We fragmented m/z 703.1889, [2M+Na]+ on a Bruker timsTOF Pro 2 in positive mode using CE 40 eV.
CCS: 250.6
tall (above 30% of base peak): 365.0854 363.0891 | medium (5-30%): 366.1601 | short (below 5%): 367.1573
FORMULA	C16H18ClFN2O3
